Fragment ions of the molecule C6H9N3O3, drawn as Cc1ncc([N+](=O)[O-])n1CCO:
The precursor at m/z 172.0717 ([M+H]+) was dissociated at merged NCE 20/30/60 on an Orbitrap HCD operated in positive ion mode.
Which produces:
172.072 / 28 <C6H10N3O3+> | 128.045 / 100 <C4H6N3O2+> | 111.043 / 4 <C4H5N3O+> | 98.047 / 3 | 82.052 / 36 <C4H6N2+> | 56.037 / 7 | 45.033 / 12 <C2H5O+> | 43.018 / 8 <C2H3O+> | 42.034 / 25 | 41.026 / 2
